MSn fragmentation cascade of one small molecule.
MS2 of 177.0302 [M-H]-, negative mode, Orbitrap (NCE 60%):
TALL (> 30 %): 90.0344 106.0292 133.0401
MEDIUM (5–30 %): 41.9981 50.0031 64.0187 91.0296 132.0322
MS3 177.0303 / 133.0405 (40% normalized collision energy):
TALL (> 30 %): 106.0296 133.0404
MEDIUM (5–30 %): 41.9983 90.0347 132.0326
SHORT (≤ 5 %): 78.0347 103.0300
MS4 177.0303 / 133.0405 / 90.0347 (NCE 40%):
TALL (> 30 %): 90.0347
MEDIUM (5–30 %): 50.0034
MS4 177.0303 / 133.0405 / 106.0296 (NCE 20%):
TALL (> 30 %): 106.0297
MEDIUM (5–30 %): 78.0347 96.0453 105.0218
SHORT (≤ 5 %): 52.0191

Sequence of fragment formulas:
C8H5N2O3-, minus CO2 gives C7H5N2O-, minus CHNO gives C6H4N-
C8H5N2O3-, minus CO2 gives C7H5N2O-, minus CHN gives C6H4NO-
What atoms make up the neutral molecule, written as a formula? C8H6N2O3
Can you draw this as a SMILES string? C1(=O)Cc2c(C(=O)O)ccnc2N1
